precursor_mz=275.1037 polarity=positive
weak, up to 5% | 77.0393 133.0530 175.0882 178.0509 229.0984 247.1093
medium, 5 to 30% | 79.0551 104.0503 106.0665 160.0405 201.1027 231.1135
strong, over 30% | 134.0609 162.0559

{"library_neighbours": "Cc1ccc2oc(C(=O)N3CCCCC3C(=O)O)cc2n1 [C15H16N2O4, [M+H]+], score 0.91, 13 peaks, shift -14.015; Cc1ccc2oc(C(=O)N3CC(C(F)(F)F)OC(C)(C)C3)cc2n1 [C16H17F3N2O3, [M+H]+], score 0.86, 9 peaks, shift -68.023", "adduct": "[M+H]+", "formula": "C14H14N2O4", "groups": "carboxylic acid, amide, pyridine, pyrrolidine, furan", "smiles": "Cc1ccc2oc(C(=O)N3CCCC3C(=O)O)cc2n1", "instrument": "Bruker timsTOF Pro 2", "collision_energy": "40 eV", "ccs": "163.4"}
